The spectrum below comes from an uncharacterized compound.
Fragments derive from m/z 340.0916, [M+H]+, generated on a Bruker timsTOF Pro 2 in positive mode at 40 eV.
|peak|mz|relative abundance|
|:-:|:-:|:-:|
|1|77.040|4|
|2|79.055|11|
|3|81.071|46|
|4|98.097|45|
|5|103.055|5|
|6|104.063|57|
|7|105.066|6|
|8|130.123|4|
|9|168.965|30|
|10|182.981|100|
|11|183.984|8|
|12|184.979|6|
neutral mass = 339.0834
precursor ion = C16H23BrNO2+
fragments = 182.981 C8H8Br+; 168.965 C7H6Br+; 104.063 C8H8+; 103.055 C8H7+; 98.097 C6H12N+; 81.071 C6H9+; 79.055 C6H7+; 77.040 C6H5+
diagnostic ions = 77.040 = phenyl
formula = C16H22BrNO2
rdbe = 6
groups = amide; methoxy; benzene ring; aryl bromide
smiles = COCC1(CNC(=O)CCc2ccccc2Br)CCC1
